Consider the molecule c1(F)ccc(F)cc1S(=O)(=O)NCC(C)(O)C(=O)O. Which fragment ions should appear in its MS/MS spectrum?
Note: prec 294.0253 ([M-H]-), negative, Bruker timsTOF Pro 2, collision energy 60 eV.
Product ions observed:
over 30%: 77.9661
5 to 30%: 88.0199 93.0152 108.0258 113.0214 128.0326
